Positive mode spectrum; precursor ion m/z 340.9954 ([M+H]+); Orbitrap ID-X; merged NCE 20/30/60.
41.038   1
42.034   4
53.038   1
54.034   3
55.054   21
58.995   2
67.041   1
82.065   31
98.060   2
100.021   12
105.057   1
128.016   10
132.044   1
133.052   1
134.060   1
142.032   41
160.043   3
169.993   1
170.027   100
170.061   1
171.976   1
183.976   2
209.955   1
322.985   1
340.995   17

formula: C13H13BrN2O2S
fragments: 170.027 C7H8NO2S+, 142.032 C6H8NOS+, 100.021 C4H6NS+
smiles: Cc1nc(SCC(=O)Nc2ccccc2Br)oc1C
